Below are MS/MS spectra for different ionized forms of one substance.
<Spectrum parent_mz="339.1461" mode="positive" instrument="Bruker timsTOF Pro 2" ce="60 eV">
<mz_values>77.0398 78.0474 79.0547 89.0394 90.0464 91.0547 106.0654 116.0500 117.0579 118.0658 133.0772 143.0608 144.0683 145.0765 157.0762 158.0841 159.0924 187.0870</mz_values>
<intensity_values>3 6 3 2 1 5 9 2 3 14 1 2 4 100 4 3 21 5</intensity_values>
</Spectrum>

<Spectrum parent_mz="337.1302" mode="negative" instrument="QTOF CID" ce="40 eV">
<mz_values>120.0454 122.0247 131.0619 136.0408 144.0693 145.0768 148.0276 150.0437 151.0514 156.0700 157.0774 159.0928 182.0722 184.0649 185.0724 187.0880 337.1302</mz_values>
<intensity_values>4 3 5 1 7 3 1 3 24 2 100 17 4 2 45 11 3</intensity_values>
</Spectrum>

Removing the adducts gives 338.1388 from 339.1461 as [M+H]+; 338.1375 from 337.1302 as [M-H]-.
Elemental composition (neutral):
C18H18N4O3
Main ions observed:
from the [M-H]- precursor, 187.0880 C11H11N2O-; 185.0724 C11H9N2O-; 159.0928 C10H11N2-; 157.0774 C10H9N2-; 151.0514 C7H7N2O2-
Any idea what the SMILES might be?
Cc1cccc2[nH]c(CCC(=O)NCc3ccc([N+](=O)[O-])cc3)nc12
